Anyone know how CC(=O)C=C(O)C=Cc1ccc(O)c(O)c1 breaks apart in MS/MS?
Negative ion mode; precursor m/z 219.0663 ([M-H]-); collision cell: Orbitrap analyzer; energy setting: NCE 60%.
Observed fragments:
**big peaks [above 30% of base peak]** 135.0443
**mid-size peaks [5-30%]** 57.0340 133.0288 134.0366 161.0235
**small peaks [below 5%]** 107.0496 132.0209 177.0548
